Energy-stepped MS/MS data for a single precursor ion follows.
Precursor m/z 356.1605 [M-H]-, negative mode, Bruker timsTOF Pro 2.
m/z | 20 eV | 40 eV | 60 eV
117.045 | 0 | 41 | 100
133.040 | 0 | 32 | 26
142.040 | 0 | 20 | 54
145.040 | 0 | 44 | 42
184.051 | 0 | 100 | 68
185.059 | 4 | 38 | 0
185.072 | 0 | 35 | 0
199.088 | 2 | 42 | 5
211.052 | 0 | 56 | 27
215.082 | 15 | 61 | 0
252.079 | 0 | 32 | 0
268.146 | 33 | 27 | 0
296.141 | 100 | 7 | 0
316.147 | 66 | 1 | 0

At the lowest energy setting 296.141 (C17H18N3O2-) is the base peak; at the highest, 117.045 (C7H5N2-) is.
Identify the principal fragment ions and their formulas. 316.147 C17H19FN3O2-, 296.141 C17H18N3O2-, 268.146 C16H18N3O-, 215.082 C12H11N2O2-, 211.052 C12H7N2O2-, 199.088 C12H11N2O-, 185.072 C11H9N2O-, 145.040 C8H5N2O-. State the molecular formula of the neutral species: C17H22F3N3O2. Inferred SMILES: CC1CN(CC(=O)N(CC(F)(F)F)C(C)C)c2ccccc2NC1=O.
